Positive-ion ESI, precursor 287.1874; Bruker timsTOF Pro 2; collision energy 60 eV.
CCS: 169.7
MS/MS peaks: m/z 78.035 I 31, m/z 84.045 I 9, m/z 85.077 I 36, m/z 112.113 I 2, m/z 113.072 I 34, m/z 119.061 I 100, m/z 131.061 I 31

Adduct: [M+H]+
Formula: C16H22N4O
Smiles: CC(C)CC1C(=O)NCCN1Cc1cnc2ccccn12
